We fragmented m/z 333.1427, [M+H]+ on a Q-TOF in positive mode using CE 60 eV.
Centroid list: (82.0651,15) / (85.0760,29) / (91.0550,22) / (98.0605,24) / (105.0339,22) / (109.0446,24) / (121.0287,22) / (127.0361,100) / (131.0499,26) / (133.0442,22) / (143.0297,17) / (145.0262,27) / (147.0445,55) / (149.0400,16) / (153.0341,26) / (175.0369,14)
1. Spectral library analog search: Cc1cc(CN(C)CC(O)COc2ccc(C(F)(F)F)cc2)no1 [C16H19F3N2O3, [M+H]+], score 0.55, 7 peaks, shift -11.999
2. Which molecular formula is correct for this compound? C15H19F3N2O3
3. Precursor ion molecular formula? C15H20F3N2O3+
4. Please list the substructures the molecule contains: lactam, alcohol, tertiary amine, benzene ring, trifluoromethyl
5. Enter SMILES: O=C1CCN(CC(O)COc2ccccc2C(F)(F)F)CCN1
6. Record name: 1-{2-hydroxy-3-[2-(trifluoromethyl)phenoxy]propyl}-1,4-diazepan-5-one
